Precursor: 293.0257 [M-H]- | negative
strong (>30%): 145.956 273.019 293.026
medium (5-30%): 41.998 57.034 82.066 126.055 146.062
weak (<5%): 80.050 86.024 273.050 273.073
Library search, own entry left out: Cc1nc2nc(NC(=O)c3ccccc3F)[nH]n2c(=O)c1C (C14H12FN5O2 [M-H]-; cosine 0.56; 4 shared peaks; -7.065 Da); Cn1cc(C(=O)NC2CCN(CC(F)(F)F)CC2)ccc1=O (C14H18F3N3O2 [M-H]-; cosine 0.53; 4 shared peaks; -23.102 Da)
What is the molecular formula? C11H13Cl2FN2O2
Give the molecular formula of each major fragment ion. 273.019 C11H11Cl2N2O2-, 145.956 C5H2Cl2N-, 126.055 C6H8NO2-, 82.066 C5H8N-, 41.998 CNO-
Any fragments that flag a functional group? 41.998 = cyanate
Functional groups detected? amide; alcohol; pyridine; aryl chloride
Molecular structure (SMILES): CC(C)(O)C(F)CNC(=O)c1cnc(Cl)cc1Cl
Which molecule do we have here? (R)-4,6-DICHLORO-N-(2-FLUORO-3-HYDROXY-3-METHYLBUTYL)NICOTINAMIDE
Instrument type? Orbitrap ID-X
CE: NCE 20
